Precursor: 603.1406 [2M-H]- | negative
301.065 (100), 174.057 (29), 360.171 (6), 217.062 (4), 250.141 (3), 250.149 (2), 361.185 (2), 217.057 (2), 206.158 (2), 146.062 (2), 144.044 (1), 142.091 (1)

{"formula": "C15H14N2O3S", "smiles": "CC(NC(=O)c1cccs1)c1ccc2c(c1)NC(=O)CO2", "name": "N-[1-(3-oxo-3,4-dihydro-2H-1,4-benzoxazin-6-yl)ethyl]thiophene-2-carboxamide", "instrument": "Bruker timsTOF Pro 2", "collision_energy": "stepped 20/40/60 eV", "ccs": "246.1"}
